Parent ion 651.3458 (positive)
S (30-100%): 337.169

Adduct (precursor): [2M+Na]+. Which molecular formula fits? C19H23FN2O. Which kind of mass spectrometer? Bruker timsTOF Pro 2. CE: 20/40/60 eV combined. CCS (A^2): 251.2.
